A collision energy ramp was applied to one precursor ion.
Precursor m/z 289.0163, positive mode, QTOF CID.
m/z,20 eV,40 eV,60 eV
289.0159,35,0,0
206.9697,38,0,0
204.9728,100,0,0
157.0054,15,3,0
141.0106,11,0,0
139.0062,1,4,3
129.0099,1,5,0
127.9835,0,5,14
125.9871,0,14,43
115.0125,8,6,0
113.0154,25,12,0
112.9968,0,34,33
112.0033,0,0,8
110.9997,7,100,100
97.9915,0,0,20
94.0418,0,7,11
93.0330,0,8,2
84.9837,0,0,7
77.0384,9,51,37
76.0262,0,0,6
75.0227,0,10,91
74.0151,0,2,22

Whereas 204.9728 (C7H6ClO3S+) is the most intense fragment under gentle conditions, 110.9997 (C6H4Cl+) prevails under harsh ones.
- Ionized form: [M+H]+
- Best-fit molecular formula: C9H9ClN4O3S
- What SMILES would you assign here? COc1ccc(Cl)cc1S(=O)(=O)Nc1nc[nH]n1
